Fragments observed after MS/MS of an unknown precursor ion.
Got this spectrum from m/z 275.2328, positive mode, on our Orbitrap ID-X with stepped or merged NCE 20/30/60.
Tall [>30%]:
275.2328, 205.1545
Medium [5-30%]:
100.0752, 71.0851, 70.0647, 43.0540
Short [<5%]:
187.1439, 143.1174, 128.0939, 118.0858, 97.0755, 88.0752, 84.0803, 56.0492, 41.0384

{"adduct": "[M+H]+", "formula": "C14H30N2O3", "smiles": "C1CN(CCO)CCN1CC(O)COC(C)(C)CC"}
